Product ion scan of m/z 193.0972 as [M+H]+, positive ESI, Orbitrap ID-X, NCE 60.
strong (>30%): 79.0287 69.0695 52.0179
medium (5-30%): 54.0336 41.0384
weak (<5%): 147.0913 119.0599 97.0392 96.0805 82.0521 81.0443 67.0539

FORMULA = C10H12N2O2
NAME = 2-cyclopentylpyrimidine-4-carboxylic acid
SMILES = O=C(O)c1ccnc(C2CCCC2)n1
